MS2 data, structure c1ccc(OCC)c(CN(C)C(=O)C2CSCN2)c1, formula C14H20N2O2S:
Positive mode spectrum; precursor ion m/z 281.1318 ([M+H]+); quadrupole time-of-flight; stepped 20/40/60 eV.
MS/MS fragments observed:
77.0389 70 <C6H5+>
79.0547 40 <C6H7+>
91.0547 522 <C7H7+>
107.0496 143 <C7H7O+>
107.0862 80 <C8H11+>
115.0549 21 <C9H7+>
117.0704 24 <C9H9+>
135.0814 1000 <C9H11O+>
